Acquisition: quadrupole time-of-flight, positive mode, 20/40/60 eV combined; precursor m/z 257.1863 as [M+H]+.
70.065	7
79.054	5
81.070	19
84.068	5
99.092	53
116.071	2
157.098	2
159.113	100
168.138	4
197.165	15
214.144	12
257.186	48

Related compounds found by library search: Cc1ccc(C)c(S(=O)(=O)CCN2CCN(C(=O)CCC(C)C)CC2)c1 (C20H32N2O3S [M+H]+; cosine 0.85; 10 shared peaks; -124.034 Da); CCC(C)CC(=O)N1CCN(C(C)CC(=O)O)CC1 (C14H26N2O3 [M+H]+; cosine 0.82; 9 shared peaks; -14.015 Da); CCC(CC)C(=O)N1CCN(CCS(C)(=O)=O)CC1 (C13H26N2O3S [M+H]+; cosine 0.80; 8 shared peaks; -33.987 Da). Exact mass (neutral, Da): 256.1787. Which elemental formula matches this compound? C13H24N2O3. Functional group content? carboxylic acid, amide, tertiary amine, piperazine. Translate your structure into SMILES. CC(C)CCC(=O)N1CCN(CCC(=O)O)CC1.
